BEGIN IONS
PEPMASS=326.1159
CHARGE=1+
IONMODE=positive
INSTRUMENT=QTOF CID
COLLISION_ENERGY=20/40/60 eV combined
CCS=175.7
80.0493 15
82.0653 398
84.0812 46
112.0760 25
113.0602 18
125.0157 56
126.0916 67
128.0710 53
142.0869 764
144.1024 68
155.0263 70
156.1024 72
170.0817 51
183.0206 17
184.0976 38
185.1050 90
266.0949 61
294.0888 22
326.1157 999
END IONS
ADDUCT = [M+H]+
NEUTRAL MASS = 325.1081
PRECURSOR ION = C16H21ClNO4+
FRAGMENTS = 185.1050 C9H15NO3+, 156.1024 C8H14NO2+, 155.0263 C8H8ClO+, 142.0869 C7H12NO2+, 82.0653 C5H8N+
DIAGNOSTIC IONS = 125.0157 = chlorobenzyl; 84.0812 = tetrahydropyridinium (piperidine type)
FORMULA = C16H20ClNO4
RDBE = 7
GROUPS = ester, amide, methoxy, benzene ring, piperidine, aryl chloride
NAME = methyl 1-[2-(2-chloro-6-methylphenoxy)acetyl]piperidine-4-carboxylate
SMILES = COC(=O)C1CCN(C(=O)COc2c(C)cccc2Cl)CC1
